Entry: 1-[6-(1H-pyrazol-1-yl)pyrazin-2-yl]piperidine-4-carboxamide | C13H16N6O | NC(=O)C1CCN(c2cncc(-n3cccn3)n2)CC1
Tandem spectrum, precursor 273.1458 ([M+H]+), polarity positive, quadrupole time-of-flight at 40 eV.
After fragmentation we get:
174.078 = 1000 <C8H8N5+>; 160.087 = 538 <C9H10N3+>; 93.045 = 438 <C5H5N2+>; 82.066 = 333 <C5H8N+>; 228.125 = 305 <C12H14N5+>; 147.067 = 269 <C7H7N4+>; 133.076 = 261 <C8H9N2+>; 120.057 = 250 <C6H6N3+>; 200.093 = 183 <C10H10N5+>; 145.053 = 131 <C7H5N4+>; 119.060 = 90 <C7H7N2+>; 81.045 = 85 <C4H5N2+>; 80.050 = 77 <C5H6N+>; 211.098 = 75 <C12H11N4+>; 256.119 = 72 <C13H14N5O+>; 123.092 = 70; 148.087 = 63 <C8H10N3+>; 106.065 = 61; 201.113 = 59 <C11H13N4+>
